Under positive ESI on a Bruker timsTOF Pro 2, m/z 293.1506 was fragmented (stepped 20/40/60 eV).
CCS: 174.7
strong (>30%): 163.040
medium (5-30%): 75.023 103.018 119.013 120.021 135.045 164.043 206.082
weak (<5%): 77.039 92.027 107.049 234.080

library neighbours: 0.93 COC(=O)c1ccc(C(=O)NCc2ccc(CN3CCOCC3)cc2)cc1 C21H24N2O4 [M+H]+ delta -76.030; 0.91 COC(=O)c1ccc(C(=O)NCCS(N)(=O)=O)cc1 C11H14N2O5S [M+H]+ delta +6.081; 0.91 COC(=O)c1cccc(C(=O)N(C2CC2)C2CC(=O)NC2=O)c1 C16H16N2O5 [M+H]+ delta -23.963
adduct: [M+H]+
neutral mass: 292.1423
candidate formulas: C18H19F3 (-1.9 ppm), C14H25ClO4 (-2.8 ppm), C15H20N2O4 (+3.5 ppm), C15H21ClN4 (-7.4 ppm); 24 CHNOPSFCl formulas within 10 ppm
formula: C15H20N2O4
smiles: CCCNC(=O)C(C)NC(=O)c1ccc(C(=O)OC)cc1
